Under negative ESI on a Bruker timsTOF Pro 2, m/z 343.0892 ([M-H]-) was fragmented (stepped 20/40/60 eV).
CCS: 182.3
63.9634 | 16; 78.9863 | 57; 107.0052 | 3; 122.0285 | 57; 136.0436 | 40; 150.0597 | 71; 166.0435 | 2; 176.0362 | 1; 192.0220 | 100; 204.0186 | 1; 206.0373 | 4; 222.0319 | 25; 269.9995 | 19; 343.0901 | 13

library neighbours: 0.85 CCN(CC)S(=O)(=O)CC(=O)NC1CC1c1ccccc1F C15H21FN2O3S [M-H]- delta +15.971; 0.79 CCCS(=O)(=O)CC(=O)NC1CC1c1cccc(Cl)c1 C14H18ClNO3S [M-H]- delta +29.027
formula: C15H21ClN2O3S
fragments: 269.9995 C11H9ClNO3S-, 206.0373 C11H9ClNO-, 192.0220 C10H7ClNO-, 150.0597 C5H12NO2S-, 136.0436 C4H10NO2S-, 122.0285 C3H8NO2S-, 78.9863 CH3O2S-, 63.9634 O2S-
smiles: CCN(CC)S(=O)(=O)CC(=O)NC1CC1c1cccc(Cl)c1
